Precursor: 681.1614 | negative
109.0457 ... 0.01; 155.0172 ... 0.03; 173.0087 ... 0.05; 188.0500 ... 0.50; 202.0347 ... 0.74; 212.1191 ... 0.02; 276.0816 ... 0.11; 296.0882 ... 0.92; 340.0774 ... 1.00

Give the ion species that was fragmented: [2M-H]-. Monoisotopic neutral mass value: 341.0846. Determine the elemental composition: C14H16FN3O4S. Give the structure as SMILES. Cc1cc(C(=O)O)c(F)c(S(=O)(=O)N(C)CCn2cccn2)c1. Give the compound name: 2-fluoro-5-methyl-3-{methyl[2-(1H-pyrazol-1-yl)ethyl]sulfamoyl}benzoic acid. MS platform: Bruker timsTOF Pro 2. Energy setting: stepped 20/40/60 eV. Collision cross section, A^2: 241.2.
